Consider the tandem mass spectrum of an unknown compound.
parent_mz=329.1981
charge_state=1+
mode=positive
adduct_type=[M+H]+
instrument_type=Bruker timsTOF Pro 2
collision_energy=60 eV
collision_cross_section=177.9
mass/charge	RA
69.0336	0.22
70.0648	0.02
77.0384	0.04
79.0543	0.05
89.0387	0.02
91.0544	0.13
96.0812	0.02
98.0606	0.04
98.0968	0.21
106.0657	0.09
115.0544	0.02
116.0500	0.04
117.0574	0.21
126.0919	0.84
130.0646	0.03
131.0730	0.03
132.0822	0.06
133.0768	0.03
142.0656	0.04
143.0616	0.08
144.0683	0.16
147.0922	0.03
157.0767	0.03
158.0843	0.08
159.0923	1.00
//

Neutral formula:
C18H24N4O2
SMILES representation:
CCC(C(=O)NCc1nc2cccc(C)c2n1C)N1CCCC1=O
